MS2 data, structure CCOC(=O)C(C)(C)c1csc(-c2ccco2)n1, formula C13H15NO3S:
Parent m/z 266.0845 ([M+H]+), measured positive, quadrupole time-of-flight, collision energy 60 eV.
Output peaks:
65.0387 (33, C5H5+), 70.9950 (18), 77.0384 (12, C6H5+), 84.0028 (32), 94.0290 (18), 97.0109 (100), 99.0264 (19), 104.0498 (19), 117.0574 (15), 118.0651 (23), 120.0811 (12), 124.0218 (18, C6H6NS+), 130.0657 (85), 131.0729 (60), 148.0220 (27, C8H6NS+), 149.0298 (94, C8H7NS+), 162.0372 (22, C9H8NS+), 163.0446 (17), 164.0529 (33, C9H10NS+), 192.0488 (28, C10H10NOS+)
Collision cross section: 157.3
